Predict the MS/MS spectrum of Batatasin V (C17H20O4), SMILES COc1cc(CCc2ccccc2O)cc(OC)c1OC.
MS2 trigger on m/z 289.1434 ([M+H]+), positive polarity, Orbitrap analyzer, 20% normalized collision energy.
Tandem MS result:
over 30%: [121.064 [C8H9O+], 195.101 [C11H15O3+]]
5 to 30%: [289.144 [C17H21O4+]]
up to 5%: [151.075 [C9H11O2+], 167.070 [C9H11O3+], 180.078 [C10H12O3+], 181.086 [C10H13O3+]]
